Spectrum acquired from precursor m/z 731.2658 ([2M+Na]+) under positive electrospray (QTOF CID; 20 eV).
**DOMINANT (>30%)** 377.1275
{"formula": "C20H19FN2O3"}
